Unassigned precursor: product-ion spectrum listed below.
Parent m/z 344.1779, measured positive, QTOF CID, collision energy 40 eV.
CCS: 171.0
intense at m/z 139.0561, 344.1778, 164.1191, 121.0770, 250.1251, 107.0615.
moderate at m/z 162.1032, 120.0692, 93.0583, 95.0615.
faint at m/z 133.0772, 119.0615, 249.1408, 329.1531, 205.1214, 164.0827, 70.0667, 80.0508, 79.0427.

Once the [M+H]+ adduct is accounted for, M = 344.1779 - 1.0073 = 343.1706 Da.
Candidates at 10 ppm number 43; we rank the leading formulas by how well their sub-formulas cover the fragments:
C16H23F2N3O3 -0.4 ppm, 100%
C12H22FN9S +1.0 ppm, 100%
C19H22FN3O2 +3.0 ppm, 100%
C11H21N9O4 -3.0 ppm, 100%
C22H21N3O +6.3 ppm, 100%
Fragment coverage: C19H22FN3O2 equals C11H21N9O4. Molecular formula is C19H22FN3O2 (+3.0 ppm, RDBE 10).
Fragment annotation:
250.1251 C14H17FNO2+, loss of C5H6N2
139.0561 C8H8FO+, loss of C11H15N3O
Identified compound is 3-(3-fluoro-4-methoxyphenyl)-1-[4-(pyridin-4-yl)piperazin-1-yl]propan-1-one; C19H22FN3O2; C1CN(C(=O)CCc2ccc(OC)c(F)c2)CCN1c1ccncc1
